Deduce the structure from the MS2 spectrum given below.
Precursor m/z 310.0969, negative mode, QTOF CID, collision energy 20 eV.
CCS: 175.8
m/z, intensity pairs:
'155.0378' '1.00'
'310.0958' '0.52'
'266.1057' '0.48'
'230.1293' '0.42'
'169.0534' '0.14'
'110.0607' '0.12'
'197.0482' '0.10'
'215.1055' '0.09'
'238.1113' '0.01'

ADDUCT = [M-H]-
FORMULA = C14H18ClN3O3
GROUPS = carboxylic acid, amide, pyrimidine, aryl chloride
SMILES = CC(C)c1ncc(Cl)c(C(=O)NC(C)(C(=O)O)C2CC2)n1
